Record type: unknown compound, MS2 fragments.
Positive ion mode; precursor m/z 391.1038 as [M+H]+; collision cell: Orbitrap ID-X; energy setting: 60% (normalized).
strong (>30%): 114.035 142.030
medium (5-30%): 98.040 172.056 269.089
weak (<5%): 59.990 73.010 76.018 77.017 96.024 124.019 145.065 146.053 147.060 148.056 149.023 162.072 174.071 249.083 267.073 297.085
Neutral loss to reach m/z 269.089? C2H6N2O2S. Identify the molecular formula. C18H16F2N4O2S. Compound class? Benzenoids > Benzene and substituted derivatives > Anilides. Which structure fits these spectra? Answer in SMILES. NC1=NC2(c3cc(NC(=O)c4ccc(F)cn4)ccc3F)COCC2CS1.
